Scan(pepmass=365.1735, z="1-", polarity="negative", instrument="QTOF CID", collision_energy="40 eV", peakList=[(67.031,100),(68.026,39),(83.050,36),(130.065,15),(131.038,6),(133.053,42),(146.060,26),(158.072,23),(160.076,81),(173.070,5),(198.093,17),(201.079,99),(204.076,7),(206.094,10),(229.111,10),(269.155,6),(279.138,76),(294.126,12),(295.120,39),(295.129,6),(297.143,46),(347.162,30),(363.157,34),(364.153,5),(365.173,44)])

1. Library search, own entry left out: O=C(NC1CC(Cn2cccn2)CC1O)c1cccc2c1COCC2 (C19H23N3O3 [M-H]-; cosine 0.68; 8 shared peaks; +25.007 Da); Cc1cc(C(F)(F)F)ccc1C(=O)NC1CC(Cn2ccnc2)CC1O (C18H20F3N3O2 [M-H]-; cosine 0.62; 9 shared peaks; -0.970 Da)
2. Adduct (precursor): [M-H]-
3. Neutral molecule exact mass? 366.1804
4. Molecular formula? C19H22N6O2
5. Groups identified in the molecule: amide, alcohol, benzene ring, pyrazole
6. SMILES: O=C(NC1CC(Cn2cccn2)CC1O)c1ccc(Cn2ccnn2)cc1
